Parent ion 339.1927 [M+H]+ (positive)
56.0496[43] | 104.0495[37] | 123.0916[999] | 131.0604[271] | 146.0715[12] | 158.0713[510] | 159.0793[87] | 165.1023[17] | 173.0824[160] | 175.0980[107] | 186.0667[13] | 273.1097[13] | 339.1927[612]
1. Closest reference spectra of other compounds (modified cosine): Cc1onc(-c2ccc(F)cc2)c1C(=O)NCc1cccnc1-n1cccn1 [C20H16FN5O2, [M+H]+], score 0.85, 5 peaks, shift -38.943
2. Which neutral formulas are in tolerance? C10H23F5N6O (+0.2 ppm), C18H22N6O (-0.3 ppm), C17H26N2O5 (+3.7 ppm); 19 CHNOPSFCl formulas within 5 ppm
3. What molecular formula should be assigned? C18H22N6O
4. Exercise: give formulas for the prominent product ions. 175.0980 C9H11N4+; 173.0824 C9H9N4+; 159.0793 C9H9N3+; 158.0713 C9H8N3+; 131.0604 C8H7N2+; 123.0916 C7H11N2+; 104.0495 C7H6N+; 56.0496 C3H6N+
5. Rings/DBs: 11
6. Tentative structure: Cc1nn(C)c(C)c1CCC(=O)NCc1ccc(-n2ccnc2)nc1
7. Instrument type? Orbitrap ID-X
8. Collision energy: merged NCE 20/45/60
